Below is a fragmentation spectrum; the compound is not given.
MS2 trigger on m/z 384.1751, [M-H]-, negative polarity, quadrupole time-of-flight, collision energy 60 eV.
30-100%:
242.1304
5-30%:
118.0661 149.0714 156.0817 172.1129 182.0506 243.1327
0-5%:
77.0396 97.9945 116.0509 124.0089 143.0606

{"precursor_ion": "C21H26N3O2S-", "formula": "C21H27N3O2S", "rdbe": "10", "groups": "urea, benzene ring, pyrrolidine, thiazole", "smiles": "CC1(C)CC(c2ccccc2)N(C(=O)Nc2ncc(C3CCOCC3)s2)C1", "name": "4,4-dimethyl-N-[5-(oxan-4-yl)-1,3-thiazol-2-yl]-2-phenylpyrrolidine-1-carboxamide"}
